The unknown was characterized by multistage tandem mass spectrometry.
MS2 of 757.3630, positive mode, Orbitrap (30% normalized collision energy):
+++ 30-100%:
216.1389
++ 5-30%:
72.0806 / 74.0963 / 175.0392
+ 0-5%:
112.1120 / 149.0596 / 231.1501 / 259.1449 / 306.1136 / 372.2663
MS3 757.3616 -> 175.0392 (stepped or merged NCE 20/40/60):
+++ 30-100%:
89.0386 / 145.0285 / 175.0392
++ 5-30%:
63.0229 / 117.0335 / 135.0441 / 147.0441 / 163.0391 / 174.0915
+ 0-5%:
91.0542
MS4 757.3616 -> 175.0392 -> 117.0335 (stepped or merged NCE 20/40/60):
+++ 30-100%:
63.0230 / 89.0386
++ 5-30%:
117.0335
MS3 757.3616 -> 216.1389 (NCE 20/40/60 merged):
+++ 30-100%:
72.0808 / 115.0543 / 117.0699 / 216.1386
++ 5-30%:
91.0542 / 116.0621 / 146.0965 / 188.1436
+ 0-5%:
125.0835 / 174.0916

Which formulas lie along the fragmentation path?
C42H53N4O7S+ -(C32H46N4O4S)-> C10H7O3+ -(C2H2O2)-> C8H5O+
C42H53N4O7S+ -(C28H35N3O6S)-> C14H18NO+
{"adduct": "[M+H]+", "formula": "C42H52N4O7S", "smiles": "COc1ccc2cc(S(=O)(=O)NC(CC(=O)NC(Cc3ccc(CN4C(C)CCCC4C)cc3)C(=O)N(C)C(C)C)c3ccc4c(c3)OCO4)ccc2c1"}
